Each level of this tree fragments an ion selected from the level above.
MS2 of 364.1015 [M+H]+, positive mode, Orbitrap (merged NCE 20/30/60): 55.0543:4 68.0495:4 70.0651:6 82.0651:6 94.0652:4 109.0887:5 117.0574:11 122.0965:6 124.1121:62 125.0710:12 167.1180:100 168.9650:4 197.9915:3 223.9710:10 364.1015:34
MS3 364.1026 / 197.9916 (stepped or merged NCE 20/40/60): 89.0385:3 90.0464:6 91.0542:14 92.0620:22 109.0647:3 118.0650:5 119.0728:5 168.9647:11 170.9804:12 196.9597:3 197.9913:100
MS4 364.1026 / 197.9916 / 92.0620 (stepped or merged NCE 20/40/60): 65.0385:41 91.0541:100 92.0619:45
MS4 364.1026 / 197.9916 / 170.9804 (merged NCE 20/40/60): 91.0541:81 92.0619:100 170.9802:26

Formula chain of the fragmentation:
C17H23BrN3O+, minus C9H14N2O gives C8H9BrN+, minus CHBrN gives C7H8+
C17H23BrN3O+, minus C9H14N2O gives C8H9BrN+, minus CHN gives C7H8Br+
formula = C17H22BrN3O
smiles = CC1CN(C2CC2)CC1NC(=O)N1Cc2ccc(Br)cc2C1
